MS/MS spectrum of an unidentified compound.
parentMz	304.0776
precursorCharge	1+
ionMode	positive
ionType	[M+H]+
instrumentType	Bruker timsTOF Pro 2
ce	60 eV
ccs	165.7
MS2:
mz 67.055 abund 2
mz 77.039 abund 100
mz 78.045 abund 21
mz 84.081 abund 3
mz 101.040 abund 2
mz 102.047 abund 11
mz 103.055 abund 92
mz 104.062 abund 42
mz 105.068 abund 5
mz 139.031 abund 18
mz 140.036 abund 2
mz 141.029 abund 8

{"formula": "C13H18ClNO3S", "smiles": "Cc1cc(S(=O)(=O)NCC2CCCO2)c(C)cc1Cl"}
